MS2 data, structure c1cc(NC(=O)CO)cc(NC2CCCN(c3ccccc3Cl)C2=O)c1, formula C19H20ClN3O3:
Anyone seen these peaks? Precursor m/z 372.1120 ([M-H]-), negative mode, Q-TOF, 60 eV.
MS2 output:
strong (>30%): 126.011 [C6H5ClN-] 106.054 [C6H6N2-]
medium (5-30%): 90.035 [C6H4N-] 147.093 [C9H11N2-] 145.040 [C8H5N2O-] 146.048 133.041 [C7H5N2O-] 119.060 [C7H7N2-] 157.076 [C10H9N2-]
weak (<5%): 143.061 [C9H7N2-] 145.076 [C9H9N2-] 159.054 152.027 [C8H7ClN-] 159.092 [C10H11N2-] 133.076 [C8H9N2-] 166.046 164.056 117.046 [C7H5N2-] 131.061 [C8H7N2-]
